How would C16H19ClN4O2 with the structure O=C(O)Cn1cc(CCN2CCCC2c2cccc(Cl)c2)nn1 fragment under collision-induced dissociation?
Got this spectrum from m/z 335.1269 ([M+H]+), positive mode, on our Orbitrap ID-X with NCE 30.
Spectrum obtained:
# BIG PEAKS
194.0732 [C11H13ClN+]
# MID-SIZE PEAKS
80.0494 [C5H6N+], 82.0651 [C5H8N+], 128.0706, 165.0467 [C10H10Cl+], 197.1200, 232.0889, 335.1270 [C16H20ClN4O2+]
# SMALL PEAKS
97.0760, 130.0777 [C10H10+], 177.0468 [C11H10Cl+], 220.0890
